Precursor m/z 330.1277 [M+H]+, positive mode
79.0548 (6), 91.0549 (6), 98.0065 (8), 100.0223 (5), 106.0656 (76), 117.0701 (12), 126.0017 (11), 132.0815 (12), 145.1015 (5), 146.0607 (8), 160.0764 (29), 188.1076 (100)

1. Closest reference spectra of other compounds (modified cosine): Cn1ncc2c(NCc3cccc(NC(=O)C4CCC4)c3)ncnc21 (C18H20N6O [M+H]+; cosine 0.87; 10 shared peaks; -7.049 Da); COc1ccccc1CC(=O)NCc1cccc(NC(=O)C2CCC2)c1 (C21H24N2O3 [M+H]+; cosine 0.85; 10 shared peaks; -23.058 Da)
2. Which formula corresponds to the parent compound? C17H19N3O2S
3. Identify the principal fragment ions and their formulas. 188.1076 C12H14NO+, 160.0764 C10H10NO+, 146.0607 C9H8NO+, 132.0815 C9H10N+, 126.0017 C5H4NOS+, 106.0656 C7H8N+, 98.0065 C4H4NS+, 79.0548 C6H7+
4. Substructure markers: 91.0549 = benzyl/tropylium
5. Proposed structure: Cc1ncc(C(=O)NCc2cccc(NC(=O)C3CCC3)c2)s1
6. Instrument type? Bruker timsTOF Pro 2
7. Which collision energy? 40 eV
8. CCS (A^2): 175.8
